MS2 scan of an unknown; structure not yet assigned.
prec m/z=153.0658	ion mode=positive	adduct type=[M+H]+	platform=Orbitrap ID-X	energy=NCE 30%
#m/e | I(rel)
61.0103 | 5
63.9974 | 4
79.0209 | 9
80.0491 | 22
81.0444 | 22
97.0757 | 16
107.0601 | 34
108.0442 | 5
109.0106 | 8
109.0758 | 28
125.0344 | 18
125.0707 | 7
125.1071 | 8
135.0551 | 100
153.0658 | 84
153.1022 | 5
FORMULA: C7H8N2O2
SMILES: O=C(O)c1cnn2c1CCC2
